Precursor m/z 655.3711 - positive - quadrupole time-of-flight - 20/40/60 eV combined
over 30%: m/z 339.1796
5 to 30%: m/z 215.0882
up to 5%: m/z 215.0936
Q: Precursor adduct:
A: [2M+Na]+
Q: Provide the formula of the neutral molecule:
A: C17H24N4O2
Q: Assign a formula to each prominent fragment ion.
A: 339.1796 C17H24N4NaO2+
Q: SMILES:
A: O=C(NC1(C2CC2)CCOCC1)c1ccc(N2CCCC2)nn1
